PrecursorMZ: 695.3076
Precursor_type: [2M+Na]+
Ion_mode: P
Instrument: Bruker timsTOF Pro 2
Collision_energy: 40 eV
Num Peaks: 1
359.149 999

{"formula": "C19H20N4O2", "fragments": "359.149 C19H20N4NaO2+"}
